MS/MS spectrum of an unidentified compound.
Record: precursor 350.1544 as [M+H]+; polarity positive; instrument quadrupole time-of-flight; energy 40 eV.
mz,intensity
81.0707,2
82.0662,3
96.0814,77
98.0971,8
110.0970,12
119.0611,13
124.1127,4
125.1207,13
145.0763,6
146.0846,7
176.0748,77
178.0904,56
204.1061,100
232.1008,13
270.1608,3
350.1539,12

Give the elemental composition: C17H23N3O3S. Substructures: amide; benzene ring; piperidine; imidazole. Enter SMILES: CC(C(=O)N1CCC(CS(C)(=O)=O)CC1)n1cnc2ccccc21.
